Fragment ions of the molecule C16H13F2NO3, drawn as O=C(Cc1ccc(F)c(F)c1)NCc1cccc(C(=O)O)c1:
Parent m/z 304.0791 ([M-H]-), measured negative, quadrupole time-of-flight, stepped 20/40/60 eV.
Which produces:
<pre>
    m_z=87.024 | int=19
    m_z=107.030 | int=17
    m_z=127.037 | int=100
    m_z=132.046 | int=8
    m_z=176.035 | int=27
    m_z=217.084 | int=7
    m_z=240.083 | int=8
    m_z=260.089 | int=57
    m_z=304.080 | int=77
</pre>
Collision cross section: 169.1
